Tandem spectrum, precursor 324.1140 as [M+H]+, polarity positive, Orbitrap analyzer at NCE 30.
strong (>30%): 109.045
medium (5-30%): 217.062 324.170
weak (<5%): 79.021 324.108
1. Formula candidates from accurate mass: C18H14FN3O2 (-0.9 ppm), C15H18ClF4N (+1.0 ppm), C8H20F3N5OS2 (+1.8 ppm), C15H15F2N3O3 (-4.4 ppm); 27 CHNOPSFCl formulas within 5 ppm
2. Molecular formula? C18H14FN3O2
3. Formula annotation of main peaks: 109.045 C7H6F+
